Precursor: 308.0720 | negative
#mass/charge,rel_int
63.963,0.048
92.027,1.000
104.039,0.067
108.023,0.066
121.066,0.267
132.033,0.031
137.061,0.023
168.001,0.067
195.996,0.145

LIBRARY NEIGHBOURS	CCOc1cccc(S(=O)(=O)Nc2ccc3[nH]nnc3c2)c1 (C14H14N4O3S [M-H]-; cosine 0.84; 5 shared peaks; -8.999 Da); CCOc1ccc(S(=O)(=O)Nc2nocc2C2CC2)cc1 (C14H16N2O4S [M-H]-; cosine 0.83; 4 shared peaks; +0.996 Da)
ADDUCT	[M-H]-
CANDIDATE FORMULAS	C8H18F3N3O2S2 (+0.1 ppm), C13H15N3O4S (+3.1 ppm), C18H15NO2S (-9.9 ppm); 57 CHNOPSFCl formulas within 10 ppm
FORMULA	C13H15N3O4S
FRAGMENTS	121.066 C8H9O-, 92.027 C4H2N3-, 63.963 O2S-
NAME	N-(5-cyclopropyl-1,2,4-oxadiazol-3-yl)-3-ethoxybenzene-1-sulfonamide
SMILES	c1(NS(=O)(=O)c2cccc(OCC)c2)noc(C2CC2)n1
INSTRUMENT	Bruker timsTOF Pro 2
COLLISION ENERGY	60 eV
